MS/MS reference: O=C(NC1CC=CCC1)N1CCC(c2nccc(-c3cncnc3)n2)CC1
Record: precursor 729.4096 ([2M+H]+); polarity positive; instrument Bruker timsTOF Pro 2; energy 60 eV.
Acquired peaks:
225.114[28]
240.125[4]
242.141[94]
268.121[100]
